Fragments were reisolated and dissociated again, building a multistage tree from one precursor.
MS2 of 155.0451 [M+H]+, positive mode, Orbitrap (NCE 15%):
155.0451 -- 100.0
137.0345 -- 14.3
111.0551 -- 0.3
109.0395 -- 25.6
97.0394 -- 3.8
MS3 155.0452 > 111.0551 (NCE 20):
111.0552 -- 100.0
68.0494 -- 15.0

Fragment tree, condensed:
C6H7N2O3+ -(CO2)-> C5H7N2O+
formula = C6H6N2O3
smiles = O=C(O)Cn1cccnc1=O
